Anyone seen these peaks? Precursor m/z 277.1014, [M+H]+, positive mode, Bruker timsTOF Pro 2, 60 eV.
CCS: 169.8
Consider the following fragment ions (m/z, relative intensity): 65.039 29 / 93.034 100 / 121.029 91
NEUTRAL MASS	276.0932
CANDIDATE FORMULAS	C12H21O3PS (-2.8 ppm), C14H16N2O2S (+3.2 ppm), C11H15ClF2N4 (-4.4 ppm), C8H16ClF3N4O (-8.5 ppm), C11H20N2O2S2 (-9.0 ppm); 36 CHNOPSFCl formulas within 10 ppm
FORMULA	C14H16N2O2S
SMILES	CC(C)COc1ccc(C(=O)Nc2nccs2)cc1
